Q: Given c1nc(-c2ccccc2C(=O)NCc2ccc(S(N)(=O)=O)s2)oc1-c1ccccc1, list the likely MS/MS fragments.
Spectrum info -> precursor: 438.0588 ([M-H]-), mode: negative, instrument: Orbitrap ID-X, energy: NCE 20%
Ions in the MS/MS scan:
79.981; 19 H2NO2S-
116.050; 5 C8H6N-
252.036; 6
262.074; 12
263.082; 3 C16H11N2O2-
292.011; 7
321.001; 7
357.070; 16 C21H13N2O2S-
438.059; 100 C21H16N3O4S2-
